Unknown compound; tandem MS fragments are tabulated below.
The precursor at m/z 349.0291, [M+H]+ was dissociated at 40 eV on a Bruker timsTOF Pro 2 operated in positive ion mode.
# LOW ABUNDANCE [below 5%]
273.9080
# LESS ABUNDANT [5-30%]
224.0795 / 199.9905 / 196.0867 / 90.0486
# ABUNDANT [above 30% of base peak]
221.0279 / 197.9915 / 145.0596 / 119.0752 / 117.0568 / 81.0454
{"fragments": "197.9915 C8H9BrN+, 117.0568 C8H7N+, 81.0454 C4H5N2+", "formula": "C14H13BrN4O2", "rdbe": "10", "groups": "amide, benzene ring, pyrazole, aryl bromide", "smiles": "c1c[nH]nc1CNC(=O)C(=O)N1CCc2ccc(Br)cc21", "name": "2-(6-bromo-2,3-dihydro-1H-indol-1-yl)-2-oxo-N-[(1H-pyrazol-3-yl)methyl]acetamide"}
